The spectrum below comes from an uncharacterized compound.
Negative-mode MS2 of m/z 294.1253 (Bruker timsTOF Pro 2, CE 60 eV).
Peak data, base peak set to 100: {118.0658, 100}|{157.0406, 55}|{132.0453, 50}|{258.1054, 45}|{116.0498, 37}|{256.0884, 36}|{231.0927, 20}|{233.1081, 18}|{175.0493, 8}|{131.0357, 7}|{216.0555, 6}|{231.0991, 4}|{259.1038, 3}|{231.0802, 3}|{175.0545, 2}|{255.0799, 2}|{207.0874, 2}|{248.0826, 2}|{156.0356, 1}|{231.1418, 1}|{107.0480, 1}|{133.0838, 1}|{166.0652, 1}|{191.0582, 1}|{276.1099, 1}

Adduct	[M-H]-
Neutral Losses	H4O2 (two waters) to 258.1054
Formula	C17H17N3O2
Smiles	Cc1ccc(C(N)=O)cc1NC(=O)c1ccnc(C2CC2)c1
